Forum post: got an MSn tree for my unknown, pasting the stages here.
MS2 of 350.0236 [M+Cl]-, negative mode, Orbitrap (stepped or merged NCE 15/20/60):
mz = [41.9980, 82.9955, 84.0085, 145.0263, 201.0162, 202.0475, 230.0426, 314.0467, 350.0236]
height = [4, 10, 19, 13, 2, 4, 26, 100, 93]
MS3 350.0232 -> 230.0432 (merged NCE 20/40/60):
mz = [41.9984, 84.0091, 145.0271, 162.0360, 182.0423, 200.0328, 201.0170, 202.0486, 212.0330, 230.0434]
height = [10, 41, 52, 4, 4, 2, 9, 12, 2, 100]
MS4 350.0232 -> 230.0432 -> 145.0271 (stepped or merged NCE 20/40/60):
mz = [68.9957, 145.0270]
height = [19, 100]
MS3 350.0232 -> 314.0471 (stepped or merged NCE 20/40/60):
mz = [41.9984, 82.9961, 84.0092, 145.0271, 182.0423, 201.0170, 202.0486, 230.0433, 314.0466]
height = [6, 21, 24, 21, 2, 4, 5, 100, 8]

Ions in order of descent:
C14H12ClF3NO2S- -(C4H5ClS)-> C10H7F3NO2- -(C3H3NO2)-> C7H4F3-
C14H12ClF3NO2S- -(ClH)-> C14H11F3NO2S-
formula: C14H12F3NO2S
smiles: FC(F)(F)c1cccc(C(=O)NCC(O)c2cccs2)c1
